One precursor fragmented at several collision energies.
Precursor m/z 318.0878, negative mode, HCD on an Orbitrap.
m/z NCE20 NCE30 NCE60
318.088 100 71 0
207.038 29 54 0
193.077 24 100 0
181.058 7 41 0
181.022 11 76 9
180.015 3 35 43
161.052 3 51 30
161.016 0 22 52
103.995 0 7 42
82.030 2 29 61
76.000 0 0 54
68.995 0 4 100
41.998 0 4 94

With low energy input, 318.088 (C13H12F4N3O2-) is the prominent product ion; with high energy input, 68.995 (CF3-) is.
Adduct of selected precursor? [M-H]-. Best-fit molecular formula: C13H13F4N3O2. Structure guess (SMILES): C(C(=O)NCC(F)(F)F)N1CCN(c2ccc(F)cc2)C1=O.
